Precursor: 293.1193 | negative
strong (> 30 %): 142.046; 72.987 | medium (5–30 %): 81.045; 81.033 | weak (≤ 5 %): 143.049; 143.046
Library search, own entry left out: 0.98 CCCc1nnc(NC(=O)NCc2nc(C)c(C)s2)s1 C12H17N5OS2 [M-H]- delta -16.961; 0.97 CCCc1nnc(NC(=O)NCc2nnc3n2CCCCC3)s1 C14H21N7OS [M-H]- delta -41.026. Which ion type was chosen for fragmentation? [M-H]-. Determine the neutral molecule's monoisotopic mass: 294.1263. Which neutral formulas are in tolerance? C16H19FO4 (-0.5 ppm), C12H18N6OS (+1.0 ppm), C9H16F2N6O3 (+4.7 ppm), C11H23ClN4OS (-5.2 ppm), C14H16F2N4O (-9.0 ppm); 29 CHNOPSFCl formulas within 10 ppm. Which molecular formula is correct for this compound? C12H18N6OS. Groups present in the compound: urea; pyrazole. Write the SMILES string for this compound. CCCc1nnc(NC(=O)Nc2cnn(CCC)c2)s1. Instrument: Bruker timsTOF Pro 2. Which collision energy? 40 eV. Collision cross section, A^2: 179.0.
